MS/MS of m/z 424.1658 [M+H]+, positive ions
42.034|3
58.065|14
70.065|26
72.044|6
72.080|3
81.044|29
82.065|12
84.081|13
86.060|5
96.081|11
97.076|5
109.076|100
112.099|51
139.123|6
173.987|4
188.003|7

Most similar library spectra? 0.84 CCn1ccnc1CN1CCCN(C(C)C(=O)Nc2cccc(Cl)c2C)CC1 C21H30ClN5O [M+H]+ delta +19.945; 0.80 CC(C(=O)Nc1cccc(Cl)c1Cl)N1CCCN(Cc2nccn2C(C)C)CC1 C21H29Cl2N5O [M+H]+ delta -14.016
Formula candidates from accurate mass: C14H28ClF2N3O7 (+0.3 ppm), C11H22F5N9OS (-0.7 ppm), C20H27Cl2N5O (-1.8 ppm), C13H32Cl2N5O4P (+3.8 ppm); 85 CHNOPSFCl formulas within 5 ppm
Formula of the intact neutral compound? C20H27Cl2N5O
Annotated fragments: 112.099 C6H12N2+, 109.076 C6H9N2+, 81.044 C4H5N2+
Please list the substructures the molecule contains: amide, tertiary amine, benzene ring, imidazole, aryl chloride
Give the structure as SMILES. CCn1ccnc1CN1CCCN(C(C)C(=O)Nc2cccc(Cl)c2Cl)CC1
Annotated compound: N-(2,3-dichlorophenyl)-2-{4-[(1-ethyl-1H-imidazol-2-yl)methyl]-1,4-diazepan-1-yl}propanamide
Instrument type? Orbitrap ID-X
Which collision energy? NCE 60%
